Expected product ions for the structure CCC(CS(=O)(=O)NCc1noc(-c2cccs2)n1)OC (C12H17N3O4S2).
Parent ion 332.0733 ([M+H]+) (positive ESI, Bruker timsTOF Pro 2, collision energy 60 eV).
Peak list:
strong (>30%): 110.990
medium (5-30%): 78.986 [CH3O2S+] 82.996 [C4H3S+] 96.996 135.014
weak (<5%): 110.006
CCS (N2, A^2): 172.5
